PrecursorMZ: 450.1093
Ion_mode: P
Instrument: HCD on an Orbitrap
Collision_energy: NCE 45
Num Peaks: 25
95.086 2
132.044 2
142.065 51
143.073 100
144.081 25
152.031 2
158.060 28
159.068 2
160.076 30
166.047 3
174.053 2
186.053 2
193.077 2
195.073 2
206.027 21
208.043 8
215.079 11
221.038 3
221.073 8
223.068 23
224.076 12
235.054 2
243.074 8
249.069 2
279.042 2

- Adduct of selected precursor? [M+H]+
- What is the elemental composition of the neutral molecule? C21H18F3N3O3S
- Output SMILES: Cc1ccc2ncccc2c1S(=O)(=O)N1CCNC(=O)C1c1ccc(C(F)(F)F)cc1
